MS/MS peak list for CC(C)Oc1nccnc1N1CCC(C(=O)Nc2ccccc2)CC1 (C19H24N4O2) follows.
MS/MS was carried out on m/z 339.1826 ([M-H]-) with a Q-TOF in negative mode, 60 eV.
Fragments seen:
81.0332; 12 C5H5O- / 83.0256; 48 / 92.0510; 71 C6H6N- / 109.0284; 43 / 110.0369; 100 C4H4N3O- / 121.0427; 19 C6H5N2O- / 122.0350; 6 C5H4N3O- / 134.0361; 31 C6H4N3O- / 135.0197; 18 / 135.0572; 10 C7H7N2O- / 136.0523; 55 C6H6N3O- / 176.0806; 2
CCS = 193.8
